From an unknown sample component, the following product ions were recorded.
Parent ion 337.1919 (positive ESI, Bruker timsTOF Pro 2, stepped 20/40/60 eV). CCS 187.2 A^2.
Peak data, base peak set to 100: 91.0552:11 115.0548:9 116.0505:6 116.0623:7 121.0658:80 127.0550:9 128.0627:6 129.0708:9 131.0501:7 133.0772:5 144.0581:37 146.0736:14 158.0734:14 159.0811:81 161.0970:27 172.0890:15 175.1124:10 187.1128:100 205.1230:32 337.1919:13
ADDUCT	[M+H]+
FORMULA	C21H24N2O2
SMILES	c1(CNCC2(c3ccc(OC)cc3)CCOCC2)ccc(C#N)cc1
